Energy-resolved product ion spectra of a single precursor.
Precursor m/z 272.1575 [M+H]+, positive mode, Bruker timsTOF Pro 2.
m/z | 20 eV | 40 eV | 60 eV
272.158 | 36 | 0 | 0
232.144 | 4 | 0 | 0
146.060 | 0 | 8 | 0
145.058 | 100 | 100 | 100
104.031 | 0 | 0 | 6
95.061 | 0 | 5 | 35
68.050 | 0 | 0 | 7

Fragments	145.058 C6H7F2N2+; 95.061 C5H7N2+
Formula	C13H19F2N3O
Name	N-{[3-(difluoromethyl)-1-methyl-1H-pyrazol-4-yl]methyl}-2-oxabicyclo[4.2.0]octan-7-amine
Smiles	Cn1cc(CNC2CC3OCCCC23)c(C(F)F)n1
